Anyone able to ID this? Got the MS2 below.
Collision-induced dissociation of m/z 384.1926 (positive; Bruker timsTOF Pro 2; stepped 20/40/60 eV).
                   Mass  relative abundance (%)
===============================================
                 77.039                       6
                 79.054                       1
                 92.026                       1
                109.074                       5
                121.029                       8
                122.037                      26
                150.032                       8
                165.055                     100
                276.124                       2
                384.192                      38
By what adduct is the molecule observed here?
[M+H]+
Formula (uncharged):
C21H25N3O4
Contained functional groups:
amide, methoxy, benzene ring, pyridine, piperidine
Assigned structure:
COc1cccc(C(=O)N2CCC(C(=O)Nc3cc(C)ccn3)CC2)c1OC
